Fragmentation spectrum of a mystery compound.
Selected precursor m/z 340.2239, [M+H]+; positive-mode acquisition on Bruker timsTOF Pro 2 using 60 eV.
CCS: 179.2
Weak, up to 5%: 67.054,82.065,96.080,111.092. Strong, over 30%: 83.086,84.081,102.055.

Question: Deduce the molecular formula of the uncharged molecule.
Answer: C17H29N3O4
Question: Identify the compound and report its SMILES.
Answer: COC(=O)N(C)CC(=O)NC1CCN(C(=O)C2CCCCC2)CC1
